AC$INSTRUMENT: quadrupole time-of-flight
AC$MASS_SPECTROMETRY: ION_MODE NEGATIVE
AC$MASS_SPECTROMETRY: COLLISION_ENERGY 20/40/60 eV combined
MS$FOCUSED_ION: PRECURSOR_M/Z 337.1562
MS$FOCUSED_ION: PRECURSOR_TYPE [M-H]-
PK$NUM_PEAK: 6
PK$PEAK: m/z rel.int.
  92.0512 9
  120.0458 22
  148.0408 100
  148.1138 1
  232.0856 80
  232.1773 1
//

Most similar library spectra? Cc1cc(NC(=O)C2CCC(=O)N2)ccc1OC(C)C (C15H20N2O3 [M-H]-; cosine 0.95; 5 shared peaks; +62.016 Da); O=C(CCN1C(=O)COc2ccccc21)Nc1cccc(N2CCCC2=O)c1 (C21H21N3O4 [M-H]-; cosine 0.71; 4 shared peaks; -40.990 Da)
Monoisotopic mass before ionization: 338.1630
Which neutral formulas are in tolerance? C20H22N2O3 (+1.3 ppm), C17H29ClF2S (-3.5 ppm), C18H27O4P (-3.6 ppm), C13H27FN4OS2 (+7.2 ppm), C15H20F2N6O (-9.4 ppm); 45 CHNOPSFCl formulas within 10 ppm
Suggest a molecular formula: C20H22N2O3
Exercise: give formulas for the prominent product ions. 232.0856 C12H12N2O3-; 148.0408 C8H6NO2-; 120.0458 C7H6NO-
Contained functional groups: amide, lactam, benzene ring
Which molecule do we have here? N-[2-methyl-4-(1-phenylethoxy)phenyl]-5-oxopyrrolidine-2-carboxamide
Translate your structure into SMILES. Cc1cc(OC(C)c2ccccc2)ccc1NC(=O)C1CCC(=O)N1
